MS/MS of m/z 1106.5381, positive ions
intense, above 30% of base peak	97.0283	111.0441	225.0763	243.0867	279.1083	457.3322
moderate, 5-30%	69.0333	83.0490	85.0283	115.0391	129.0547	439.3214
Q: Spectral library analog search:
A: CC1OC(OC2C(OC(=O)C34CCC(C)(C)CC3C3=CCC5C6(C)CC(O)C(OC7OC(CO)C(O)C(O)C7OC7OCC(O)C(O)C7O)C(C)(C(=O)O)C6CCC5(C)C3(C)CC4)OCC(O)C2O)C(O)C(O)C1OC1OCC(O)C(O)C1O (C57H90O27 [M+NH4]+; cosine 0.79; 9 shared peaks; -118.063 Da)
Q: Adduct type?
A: [M+NH4]+
Q: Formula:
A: C52H80O24
Q: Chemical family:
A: Lipids and lipid-like molecules > Prenol lipids > Terpene glycosides
Q: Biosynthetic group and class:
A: Terpenoids; Triterpenoids; Oleanane triterpenoids
Q: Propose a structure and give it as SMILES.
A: CC1OC(OC2C(OC(=O)C34CCC(C)(C)CC3C3=CCC5C6(C)CC(O)C(OC7OC(C(=O)O)C(O)C(O)C7O)C(C)(C(=O)O)C6CCC5(C)C3(C)CC4)OCC(O)C2O)C(O)C(O)C1OC1OCC(O)C(O)C1O
Q: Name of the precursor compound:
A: 3-GluA-28-Xyl(1-4)Rha(1-2)Ara Medicagenic acid (NMR)
Q: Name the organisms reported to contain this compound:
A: Medicago truncatula, Medicago sativa and 1 more
Q: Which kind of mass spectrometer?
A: Orbitrap ID-X, MSn scans merged into one pseudo-MS2
Q: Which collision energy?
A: merged NCE 15/20/40/60
